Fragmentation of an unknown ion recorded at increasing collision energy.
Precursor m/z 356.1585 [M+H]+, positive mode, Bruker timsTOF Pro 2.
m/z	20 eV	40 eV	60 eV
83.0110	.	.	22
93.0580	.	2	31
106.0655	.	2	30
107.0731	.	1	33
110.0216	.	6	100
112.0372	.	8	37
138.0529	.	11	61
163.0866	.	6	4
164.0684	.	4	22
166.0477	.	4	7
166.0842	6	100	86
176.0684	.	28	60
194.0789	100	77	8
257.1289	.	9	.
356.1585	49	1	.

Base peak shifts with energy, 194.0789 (C8H11F3NO+) first, then 110.0216 (C3H3F3N+) at the top of the ramp.
- From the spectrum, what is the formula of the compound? C17H20F3N3O2
- Assigned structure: O=C1CCc2ccc(NC(=O)C3CCN(CC(F)(F)F)CC3)cc2N1
